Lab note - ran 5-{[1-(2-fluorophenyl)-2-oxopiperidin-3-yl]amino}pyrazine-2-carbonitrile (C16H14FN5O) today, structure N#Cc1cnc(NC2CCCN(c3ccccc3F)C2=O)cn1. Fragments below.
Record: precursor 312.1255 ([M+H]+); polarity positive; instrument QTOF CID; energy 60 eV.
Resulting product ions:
77.0140 / 0.11 = C4HN2+
95.0297 / 0.30 = C6H4F+
102.0344 / 0.07 = C7H4N+
104.0247 / 0.24 = C5H2N3+
109.0453 / 0.05 = C7H6F+
122.0404 / 1.00 = C7H5FN+
145.0510 / 0.05 = C7H5N4+
148.0564 / 0.06 = C9H7FN+
157.0519 / 0.05
158.0591 / 0.07 = C10H8NO+
162.0714 / 0.10 = C10H9FN+
164.0873 / 0.48 = C10H11FN+
CCS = 175.3
